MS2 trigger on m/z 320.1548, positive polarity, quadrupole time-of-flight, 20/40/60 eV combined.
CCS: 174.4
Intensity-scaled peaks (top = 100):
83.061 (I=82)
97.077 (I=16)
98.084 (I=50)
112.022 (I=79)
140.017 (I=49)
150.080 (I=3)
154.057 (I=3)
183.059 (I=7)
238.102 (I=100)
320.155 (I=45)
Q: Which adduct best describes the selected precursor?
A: [M+H]+
Q: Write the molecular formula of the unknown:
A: C15H21N5OS
Q: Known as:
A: 4-(2-ethyl-1,3-thiazole-5-carbonyl)-1-methyl-2-(1-methyl-1H-imidazol-2-yl)piperazine
Q: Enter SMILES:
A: CCc1ncc(C(=O)N2CCN(C)C(c3nccn3C)C2)s1
